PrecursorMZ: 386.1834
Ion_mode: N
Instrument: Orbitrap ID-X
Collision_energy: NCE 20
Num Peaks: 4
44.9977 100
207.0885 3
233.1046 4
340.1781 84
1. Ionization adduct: [M+HCOO]-
2. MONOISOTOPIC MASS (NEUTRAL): 341.1852
3. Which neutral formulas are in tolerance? C18H23N5O2 (+0.1 ppm), C18H31NOS2 (+1.4 ppm), C15H32FNO2S2 (-1.9 ppm); 16 CHNOPSFCl formulas within 5 ppm
4. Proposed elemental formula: C18H23N5O2
5. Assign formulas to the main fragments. 340.1781 C18H22N5O2-, 233.1046 C11H13N4O2-
6. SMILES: Cc1ccc(N2CCN(CC(=O)NCCCn3ccnc3)C2=O)cc1
